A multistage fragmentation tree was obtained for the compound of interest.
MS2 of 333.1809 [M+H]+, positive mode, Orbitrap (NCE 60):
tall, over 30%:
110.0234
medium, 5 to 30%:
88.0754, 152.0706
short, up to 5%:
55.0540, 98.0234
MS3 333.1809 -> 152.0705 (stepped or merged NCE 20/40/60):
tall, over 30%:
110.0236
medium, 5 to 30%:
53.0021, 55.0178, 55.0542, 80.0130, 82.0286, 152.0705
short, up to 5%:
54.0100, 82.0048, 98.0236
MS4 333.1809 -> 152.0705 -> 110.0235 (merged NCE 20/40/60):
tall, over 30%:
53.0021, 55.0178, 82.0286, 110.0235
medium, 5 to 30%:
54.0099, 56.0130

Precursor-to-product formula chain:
C18H25N2O4+ -(C10H15NO2)-> C8H10NO2+ -(C3H6)-> C5H4NO2+
1. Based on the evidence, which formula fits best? C18H24N2O4
2. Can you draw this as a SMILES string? C12C(=O)N(C(CCC)C(=O)N3CCOCC3)C(=O)C1C1C=CC2C1
